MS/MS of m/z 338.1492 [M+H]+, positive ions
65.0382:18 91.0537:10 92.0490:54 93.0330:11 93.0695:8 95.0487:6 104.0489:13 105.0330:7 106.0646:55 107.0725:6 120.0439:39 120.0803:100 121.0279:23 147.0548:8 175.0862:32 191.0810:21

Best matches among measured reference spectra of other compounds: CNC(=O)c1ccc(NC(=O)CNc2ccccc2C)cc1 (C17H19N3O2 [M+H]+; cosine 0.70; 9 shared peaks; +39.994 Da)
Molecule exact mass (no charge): 337.1426
Formulas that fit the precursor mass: C16H23ClF3NO (-0.3 ppm), C11H20F5N3O3 (-1.7 ppm), C19H19N3O3 (-2.1 ppm), C12H25ClN5O2P (-4.5 ppm), C14H22F3N3OS (-4.9 ppm); 25 CHNOPSFCl formulas within 5 ppm
Q: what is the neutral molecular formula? C19H19N3O3
Major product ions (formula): 120.0803 C8H10N+, 106.0646 C7H8N+, 92.0490 C6H6N+
What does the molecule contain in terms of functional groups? amide, benzene ring
What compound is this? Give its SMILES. CCc1nnc(-c2cccc(OCC(=O)Nc3ccccc3C)c2)o1
Instrument: Orbitrap ID-X
Which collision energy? NCE 60%
